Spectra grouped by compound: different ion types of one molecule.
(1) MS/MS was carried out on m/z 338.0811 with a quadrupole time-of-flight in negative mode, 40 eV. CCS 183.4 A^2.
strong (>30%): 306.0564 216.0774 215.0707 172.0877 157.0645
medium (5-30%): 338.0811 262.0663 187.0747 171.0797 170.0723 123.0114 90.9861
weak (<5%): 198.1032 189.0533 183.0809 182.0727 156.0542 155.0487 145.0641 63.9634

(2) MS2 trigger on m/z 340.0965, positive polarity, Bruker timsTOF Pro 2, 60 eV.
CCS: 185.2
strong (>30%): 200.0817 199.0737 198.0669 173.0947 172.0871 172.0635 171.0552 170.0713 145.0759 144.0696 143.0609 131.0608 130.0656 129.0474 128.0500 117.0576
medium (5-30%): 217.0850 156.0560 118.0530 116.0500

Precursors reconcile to 339.0884 from 338.0811 as [M-H]-, 339.0892 from 340.0965 as [M+H]+.
FORMULA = C14H17N3O5S
FRAGMENTS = from the [M+H]+ precursor, 172.0871 C10H10N3+, 170.0713 C10H8N3+, 145.0759 C9H9N2+, 144.0696 C9H8N2+, 143.0609 C9H7N2+
SMILES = COCCS(=O)(=O)Nc1ccc(-c2nn(C)cc2C(=O)O)cc1
NAME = 3-[4-(2-methoxyethanesulfonamido)phenyl]-1-methyl-1H-pyrazole-4-carboxylic acid
